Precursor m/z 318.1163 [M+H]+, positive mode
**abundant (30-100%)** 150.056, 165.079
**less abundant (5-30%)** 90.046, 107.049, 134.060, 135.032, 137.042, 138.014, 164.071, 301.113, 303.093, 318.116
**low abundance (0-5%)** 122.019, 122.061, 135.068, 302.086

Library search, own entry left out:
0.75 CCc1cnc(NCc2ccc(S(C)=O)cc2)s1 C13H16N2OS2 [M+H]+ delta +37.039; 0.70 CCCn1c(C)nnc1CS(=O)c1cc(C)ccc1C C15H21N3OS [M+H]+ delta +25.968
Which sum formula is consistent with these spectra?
C17H19NO3S
Formula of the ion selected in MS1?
C17H20NO3S+
Anyone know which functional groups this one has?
methoxy; aniline nitrogen; benzene ring
Deduced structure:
COc1ccc2c(c1)N(Cc1ccc(S(C)=O)cc1)CCO2
Which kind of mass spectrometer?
Bruker timsTOF Pro 2
CE:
20/40/60 eV combined
Collision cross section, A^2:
176.8
